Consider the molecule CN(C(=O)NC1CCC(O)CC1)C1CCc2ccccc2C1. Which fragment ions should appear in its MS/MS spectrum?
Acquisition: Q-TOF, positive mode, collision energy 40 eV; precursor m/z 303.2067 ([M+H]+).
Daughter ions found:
peak 131.086 / 100 (C10H11+); peak 129.071 / 5 (C10H9+); peak 116.063 / 3 (C9H8+); peak 91.055 / 16 (C7H7+); peak 81.071 / 3 (C6H9+)
